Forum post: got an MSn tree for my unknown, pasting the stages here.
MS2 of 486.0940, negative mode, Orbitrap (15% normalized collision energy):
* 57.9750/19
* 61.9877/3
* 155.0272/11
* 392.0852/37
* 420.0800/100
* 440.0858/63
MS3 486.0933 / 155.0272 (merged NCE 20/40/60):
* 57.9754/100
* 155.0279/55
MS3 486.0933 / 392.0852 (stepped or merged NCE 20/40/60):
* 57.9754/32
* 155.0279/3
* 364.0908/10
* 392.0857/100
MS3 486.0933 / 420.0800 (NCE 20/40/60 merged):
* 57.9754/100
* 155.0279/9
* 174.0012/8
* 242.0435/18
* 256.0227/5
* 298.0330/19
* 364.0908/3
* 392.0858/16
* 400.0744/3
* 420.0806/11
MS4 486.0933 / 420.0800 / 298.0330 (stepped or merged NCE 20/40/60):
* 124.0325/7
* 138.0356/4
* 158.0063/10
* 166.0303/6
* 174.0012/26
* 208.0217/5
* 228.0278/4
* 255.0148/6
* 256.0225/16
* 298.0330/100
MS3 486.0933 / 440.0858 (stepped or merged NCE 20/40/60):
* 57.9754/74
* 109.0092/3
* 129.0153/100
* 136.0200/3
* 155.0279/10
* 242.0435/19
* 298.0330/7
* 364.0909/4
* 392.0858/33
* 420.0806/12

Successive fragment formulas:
C23H18F2N3O5S-, minus CH2O2 gives C22H16F2N3O3S-
{"adduct": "[M+HCOO]-", "formula": "C22H17F2N3O3S", "smiles": "Cc1nc2scc(-c3cccc(NC(=O)COc4ccc(F)cc4F)c3)n2c(=O)c1C"}
